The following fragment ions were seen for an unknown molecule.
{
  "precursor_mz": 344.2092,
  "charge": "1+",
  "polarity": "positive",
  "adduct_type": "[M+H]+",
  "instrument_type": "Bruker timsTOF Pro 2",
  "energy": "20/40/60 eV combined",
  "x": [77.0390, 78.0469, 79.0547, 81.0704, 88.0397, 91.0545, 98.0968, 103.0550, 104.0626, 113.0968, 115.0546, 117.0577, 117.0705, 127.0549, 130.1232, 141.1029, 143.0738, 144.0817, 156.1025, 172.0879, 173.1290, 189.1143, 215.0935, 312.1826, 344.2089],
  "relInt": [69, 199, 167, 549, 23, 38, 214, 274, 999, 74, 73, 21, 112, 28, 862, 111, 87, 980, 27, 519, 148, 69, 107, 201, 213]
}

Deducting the [M+H]+ adduct from the precursor gives 344.2092 - 1.0073 = 343.2019 Da.
Note: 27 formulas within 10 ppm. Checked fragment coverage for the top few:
C15H26FN5O3 -0.1 ppm, 70%
C9H27FN9O2P +2.9 ppm, 88%
C18H25N5O2 +3.2 ppm, 100%
C23H25N3 -8.5 ppm, 73%
Record: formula C18H25N5O2; mass accuracy +3.2 ppm; RDBE 9; chosen by fragment support.
Going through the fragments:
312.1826 C17H22N5O+, loss of methanol (CH4O)
172.0879 C10H10N3+, loss of C8H16N2O2
130.1232 C7H16NO+, loss of C11H10N4O
104.0626 C8H8+, loss of C10H18N5O2
103.0550 C8H7+, loss of C10H19N5O2
98.0968 C6H12N+, loss of C12H14N4O2
81.0704 C6H9+, loss of C12H17N5O2
79.0547 C6H7+, loss of C12H19N5O2
78.0469 C6H6+, loss of C12H20N5O2
Fragment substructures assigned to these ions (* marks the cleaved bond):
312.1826 *CC1(CNC(=O)NC(C)c2ccc(-n3ccnn3)cc2)CCC1
172.0879 *C(C)c1ccc(-n2ccnn2)cc1
130.1232 *NCC1(COC)CCC1
104.0626 *c1ccc(C(*)C)cc1
The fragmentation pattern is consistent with COCC1(CNC(=O)NC(C)c2ccc(-n3ccnn3)cc2)CCC1, formula C18H25N5O2.
